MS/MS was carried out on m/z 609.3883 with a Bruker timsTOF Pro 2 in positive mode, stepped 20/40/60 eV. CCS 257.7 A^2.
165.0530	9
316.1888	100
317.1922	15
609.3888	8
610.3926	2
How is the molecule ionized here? [2M+Na]+. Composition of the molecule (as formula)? C17H27NO3. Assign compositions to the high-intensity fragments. 316.1888 C17H27NNaO3+, 165.0530 C7H10NaO3+. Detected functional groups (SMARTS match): carboxylic acid, amide. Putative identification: 5-{4-azatricyclo[4.3.1.1,3,8]undecan-4-yl}-3,3-dimethyl-5-oxopentanoic acid. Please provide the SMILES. C12CC3CC(C1)CN(C(=O)CC(C)(C)CC(=O)O)C(C2)C3.
